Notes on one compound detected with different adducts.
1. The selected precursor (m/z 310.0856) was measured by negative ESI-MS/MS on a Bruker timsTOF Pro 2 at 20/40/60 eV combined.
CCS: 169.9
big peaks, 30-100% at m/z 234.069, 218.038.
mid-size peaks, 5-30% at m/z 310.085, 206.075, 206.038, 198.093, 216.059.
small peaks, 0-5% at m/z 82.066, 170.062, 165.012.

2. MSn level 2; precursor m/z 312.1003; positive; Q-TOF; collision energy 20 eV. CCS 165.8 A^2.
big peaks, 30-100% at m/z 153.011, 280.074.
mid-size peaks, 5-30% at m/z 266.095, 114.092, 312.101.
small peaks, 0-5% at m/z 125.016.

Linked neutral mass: 311.0929 from 310.0856 as [M-H]-, 311.0930 from 312.1003 as [M+H]+
- Formula: C15H18ClNO4
- Write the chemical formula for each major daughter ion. from the [M+H]+ precursor, 280.074 C14H15ClNO3+; 266.095 C14H17ClNO2+; 153.011 C8H6ClO+; 114.092 C6H12NO+
- Which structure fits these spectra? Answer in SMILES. COCC1(C(=O)O)CCCN1C(=O)c1cccc(Cl)c1C
